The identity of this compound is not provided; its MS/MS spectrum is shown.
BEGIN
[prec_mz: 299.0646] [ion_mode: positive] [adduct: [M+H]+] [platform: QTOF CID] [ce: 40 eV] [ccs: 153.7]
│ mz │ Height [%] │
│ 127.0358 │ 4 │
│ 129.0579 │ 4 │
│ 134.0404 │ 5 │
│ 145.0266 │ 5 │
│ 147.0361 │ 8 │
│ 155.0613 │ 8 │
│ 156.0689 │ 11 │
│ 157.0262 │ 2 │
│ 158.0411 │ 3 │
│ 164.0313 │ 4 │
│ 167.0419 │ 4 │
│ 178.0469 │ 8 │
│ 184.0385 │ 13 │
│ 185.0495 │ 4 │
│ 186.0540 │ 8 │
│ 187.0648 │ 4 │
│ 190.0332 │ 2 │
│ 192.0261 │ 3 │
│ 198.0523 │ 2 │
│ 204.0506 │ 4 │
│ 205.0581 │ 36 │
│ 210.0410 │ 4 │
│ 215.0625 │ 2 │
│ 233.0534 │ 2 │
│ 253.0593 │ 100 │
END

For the [M+H]+ case the neutral comes to 299.0646 - 1.0073 = 298.0573 Da.
Of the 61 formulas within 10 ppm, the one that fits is C13H9F3N2O3 (+2.7 ppm, RDBE 9).
Peak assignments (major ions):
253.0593 C12H8F3N2O+, loss of formic acid (or H2O + CO) (CH2O2)
210.0410 C10H5F3N2+, loss of C3H5O3
145.0266 C7H4F3+, loss of C6H6N2O3
127.0358 C7H5F2+, loss of C6H5FN2O3
These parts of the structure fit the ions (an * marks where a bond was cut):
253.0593 *c1nn(-c2ccccc2C(F)(F)F)c(C)cc1=O
145.0266 *c1ccccc1C(F)(F)F
The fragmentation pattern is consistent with Cc1cc(=O)c(C(=O)O)nn1-c1ccccc1C(F)(F)F, formula C13H9F3N2O3.
